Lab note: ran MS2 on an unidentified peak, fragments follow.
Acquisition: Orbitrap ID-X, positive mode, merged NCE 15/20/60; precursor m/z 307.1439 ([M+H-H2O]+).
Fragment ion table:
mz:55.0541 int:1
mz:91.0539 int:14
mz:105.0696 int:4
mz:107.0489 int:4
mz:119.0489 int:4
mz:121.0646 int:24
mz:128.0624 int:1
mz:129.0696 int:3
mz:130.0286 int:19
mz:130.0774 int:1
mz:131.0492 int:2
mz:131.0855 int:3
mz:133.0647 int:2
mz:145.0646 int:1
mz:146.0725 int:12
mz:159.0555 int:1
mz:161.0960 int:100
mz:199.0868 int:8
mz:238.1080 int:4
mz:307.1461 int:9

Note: [M+H-H2O]+ assumed; M = 307.1439 + 17.0033 = 324.1472 Da.
With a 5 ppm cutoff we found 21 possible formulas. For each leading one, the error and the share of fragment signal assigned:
C19H20N2O3 -0.6 ppm, 98%
C13H21N6O2P +2.6 ppm, 98%
C12H17FN8O2 +4.1 ppm, 100%
C16H21FN2O4 -4.2 ppm, 98%
Coverage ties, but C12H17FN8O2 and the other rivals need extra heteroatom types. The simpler C19H20N2O3 is right (-0.6 ppm; RDBE 11).
Annotated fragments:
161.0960 C11H13O+, loss of C8H6N2O
146.0725 C10H10O+, loss of C9H9N2O
130.0286 C8H4NO+, loss of C11H15NO
121.0646 C8H9O+, loss of C11H10N2O; methoxybenzyl
91.0539 C7H7+, loss of C12H12N2O2; benzyl/tropylium
Cleaved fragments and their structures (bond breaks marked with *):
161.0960 *CC(*)(C)Cc1ccc(OC)cc1
130.0286 *C(=O)c1cccc(C#N)c1
121.0646 *Cc1ccc(OC)cc1
91.0539 *Cc1ccc(*)cc1
Note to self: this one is COc1ccc(CC(C)(O)CNC(=O)c2cccc(C#N)c2)cc1, C19H20N2O3.
